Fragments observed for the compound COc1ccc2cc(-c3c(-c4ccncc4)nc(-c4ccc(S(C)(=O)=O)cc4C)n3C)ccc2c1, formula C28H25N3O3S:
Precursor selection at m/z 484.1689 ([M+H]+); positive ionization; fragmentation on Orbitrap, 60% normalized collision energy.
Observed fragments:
mz,intensity
362.1649,10
390.1605,10
404.1756,6
405.1837,100
437.1737,7
441.1508,17
468.1395,3
484.1684,8
